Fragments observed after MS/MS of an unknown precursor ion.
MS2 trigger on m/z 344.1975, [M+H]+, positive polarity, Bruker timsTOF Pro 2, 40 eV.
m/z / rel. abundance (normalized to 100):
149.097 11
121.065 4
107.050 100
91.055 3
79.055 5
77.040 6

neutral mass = 343.1896
precursor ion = C19H26N3O3+
fragments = 149.097 C10H13O+; 121.065 C8H9O+; 107.050 C7H7O+; 79.055 C6H7+; 77.040 C6H5+
diagnostic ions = 91.055 = benzyl/tropylium, 77.040 = phenyl
formula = C19H25N3O3
groups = tertiary amine, benzene ring, pyrrolidine
smiles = Cc1nnc(C23COCC2CN(Cc2ccccc2OC(C)C)C3)o1
